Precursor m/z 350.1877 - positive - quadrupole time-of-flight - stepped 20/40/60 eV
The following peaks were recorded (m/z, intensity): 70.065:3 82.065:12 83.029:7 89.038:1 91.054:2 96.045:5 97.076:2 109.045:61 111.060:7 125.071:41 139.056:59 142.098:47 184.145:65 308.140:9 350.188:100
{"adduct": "[M+H]+", "formula": "C18H24FN3O3", "precursor_ion": "C18H25FN3O3+", "fragments": "184.145 C9H18N3O+, 142.098 C6H12N3O+, 139.056 C8H8FO+, 125.071 C6H9N2O+, 111.060 C7H8F+, 109.045 C7H6F+, 83.029 C5H4F+, 82.065 C5H8N+", "smiles": "c1(CC(=O)N2CCC3C(C2)NC(=O)N3C(C)C)cc(F)ccc1OC"}
